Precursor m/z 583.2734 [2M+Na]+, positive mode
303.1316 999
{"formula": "C14H20N2O4", "fragments": "303.1316 C14H20N2NaO4+", "instrument": "Bruker timsTOF Pro 2", "collision_energy": "20 eV", "ccs": "285.0"}
